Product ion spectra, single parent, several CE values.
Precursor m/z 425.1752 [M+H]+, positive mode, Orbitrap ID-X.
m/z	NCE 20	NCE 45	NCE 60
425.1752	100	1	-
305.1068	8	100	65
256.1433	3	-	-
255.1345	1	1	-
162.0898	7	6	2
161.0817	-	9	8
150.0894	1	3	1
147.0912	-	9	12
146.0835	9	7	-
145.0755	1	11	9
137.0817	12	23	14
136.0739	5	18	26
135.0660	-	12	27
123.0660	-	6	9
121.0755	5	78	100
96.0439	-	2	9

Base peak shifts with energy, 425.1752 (C21H25N6O2S+) first, then 121.0755 (C7H9N2+) at the top of the ramp.
Fragments: 305.1068 C14H17N4O2S+, 147.0912 C9H11N2+, 145.0755 C9H9N2+, 137.0817 C6H9N4+, 136.0739 C6H8N4+, 135.0660 C6H7N4+, 121.0755 C7H9N2+
Formula: C21H24N6O2S
Smiles: CCc1ccc(S(=O)(=O)c2cnc(N3CCN(c4ccccn4)CC3)nc2N)cc1
Name: 5-(4-ETHYLBENZENESULFONYL)-2-[4-(PYRIDIN-2-YL)PIPERAZIN-1-YL]PYRIMIDIN-4-AMINE
